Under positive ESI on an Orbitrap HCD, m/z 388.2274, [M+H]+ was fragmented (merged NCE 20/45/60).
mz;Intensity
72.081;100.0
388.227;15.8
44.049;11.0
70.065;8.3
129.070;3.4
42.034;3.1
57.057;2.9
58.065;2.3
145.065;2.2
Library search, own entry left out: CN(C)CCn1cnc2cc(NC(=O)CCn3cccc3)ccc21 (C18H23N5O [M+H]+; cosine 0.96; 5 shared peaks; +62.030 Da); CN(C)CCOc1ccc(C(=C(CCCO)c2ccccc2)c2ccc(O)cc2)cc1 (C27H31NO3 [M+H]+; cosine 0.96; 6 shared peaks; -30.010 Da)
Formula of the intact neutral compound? C26H29NO2
Ion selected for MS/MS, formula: C26H30NO2+
State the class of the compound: Phenylpropanoids and polyketides / Stilbenes
2D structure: CCC(=C(c1ccc(O)cc1)c1ccc(OCCN(C)C)cc1)c1ccccc1
Substance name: 4-Hydroxytamoxifen
Reported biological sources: Penicillium aurantiacobrunneum
